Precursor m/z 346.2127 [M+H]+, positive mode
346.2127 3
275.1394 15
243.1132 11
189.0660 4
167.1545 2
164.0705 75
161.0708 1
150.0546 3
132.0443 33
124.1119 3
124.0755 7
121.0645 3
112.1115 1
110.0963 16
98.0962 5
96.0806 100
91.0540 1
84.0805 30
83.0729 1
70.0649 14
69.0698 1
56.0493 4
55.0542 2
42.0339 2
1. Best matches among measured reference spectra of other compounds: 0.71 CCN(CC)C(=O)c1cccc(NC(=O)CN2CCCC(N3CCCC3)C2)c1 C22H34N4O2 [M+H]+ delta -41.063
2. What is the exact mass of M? 345.2052
3. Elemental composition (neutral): C19H27N3O3
4. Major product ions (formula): 164.0705 C9H10NO2+, 132.0443 C8H6NO+, 110.0963 C7H12N+, 96.0806 C6H10N+, 84.0805 C5H10N+
5. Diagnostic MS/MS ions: 84.0805 = tetrahydropyridinium (piperidine type); 70.0649 = pyrrolinium (proline/pyrrolidine immonium)
6. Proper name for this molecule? methyl 2-({[4-(1-pyrrolidinyl)-1-piperidinyl]acetyl}amino)benzoate
7. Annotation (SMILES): C(C(=O)Nc1ccccc1C(=O)OC)N1CCC(N2CCCC2)CC1
8. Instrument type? Orbitrap ID-X
9. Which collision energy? NCE 45%
